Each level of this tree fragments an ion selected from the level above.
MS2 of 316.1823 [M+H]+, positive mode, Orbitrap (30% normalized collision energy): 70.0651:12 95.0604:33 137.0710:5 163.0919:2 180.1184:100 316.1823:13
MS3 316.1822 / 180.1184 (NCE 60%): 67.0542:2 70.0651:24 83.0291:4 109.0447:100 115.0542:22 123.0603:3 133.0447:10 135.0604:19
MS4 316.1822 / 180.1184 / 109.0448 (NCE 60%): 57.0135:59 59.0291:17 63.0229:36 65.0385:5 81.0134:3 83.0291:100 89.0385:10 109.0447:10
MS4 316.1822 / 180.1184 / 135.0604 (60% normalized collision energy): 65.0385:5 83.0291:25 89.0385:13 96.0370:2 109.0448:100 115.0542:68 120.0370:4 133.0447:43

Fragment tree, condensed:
C18H23FN3O+, minus C7H8N2O gives C11H15FN+, minus C4H9N gives C7H6F+
C18H23FN3O+, minus C7H8N2O gives C11H15FN+, minus C2H7N gives C9H8F+
Question: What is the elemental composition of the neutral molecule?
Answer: C18H22FN3O
Question: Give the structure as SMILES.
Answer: Cn1cc(CCC(=O)N2CCCC2Cc2cccc(F)c2)cn1
Question: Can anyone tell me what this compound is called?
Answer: 1-{2-[(3-fluorophenyl)methyl]pyrrolidin-1-yl}-3-(1-methyl-1H-pyrazol-4-yl)propan-1-one
